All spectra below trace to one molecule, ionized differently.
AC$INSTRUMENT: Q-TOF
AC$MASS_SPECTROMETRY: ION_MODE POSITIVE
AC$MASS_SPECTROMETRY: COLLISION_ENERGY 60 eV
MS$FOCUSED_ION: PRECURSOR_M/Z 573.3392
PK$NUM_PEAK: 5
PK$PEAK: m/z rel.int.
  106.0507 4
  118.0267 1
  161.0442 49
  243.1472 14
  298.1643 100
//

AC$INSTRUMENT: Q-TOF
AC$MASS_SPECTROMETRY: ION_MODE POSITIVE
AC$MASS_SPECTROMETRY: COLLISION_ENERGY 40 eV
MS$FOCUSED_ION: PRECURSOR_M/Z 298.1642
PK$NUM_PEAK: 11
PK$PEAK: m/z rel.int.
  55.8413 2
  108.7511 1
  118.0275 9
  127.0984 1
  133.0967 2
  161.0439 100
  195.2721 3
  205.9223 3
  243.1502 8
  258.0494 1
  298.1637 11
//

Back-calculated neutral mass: 275.1750 from 573.3392 as [2M+Na]+; 275.1750 from 298.1642 as [M+Na]+.
formula	C14H21N5O
fragments	from the [M+Na]+ precursor, 161.0439 C5H6N4NaO+; 118.0275 C5H5NNaO+
smiles	Cc1c(NC(=O)N2CC3C4CCC(C4)C3C2)nnn1C
